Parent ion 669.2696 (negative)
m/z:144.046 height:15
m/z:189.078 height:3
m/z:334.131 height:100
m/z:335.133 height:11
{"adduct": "[2M-H]-", "neutral_mass": "335.1382", "formula": "C18H17N5O2", "smiles": "N#Cc1ccc(C2CN(Cc3cc(=O)n4nccc4[nH]3)CCO2)cc1", "name": "4-[4-({7-oxo-4H,7H-pyrazolo[1,5-a]pyrimidin-5-yl}methyl)morpholin-2-yl]benzonitrile", "instrument": "Bruker timsTOF Pro 2", "collision_energy": "stepped 20/40/60 eV", "ccs": "255.3"}
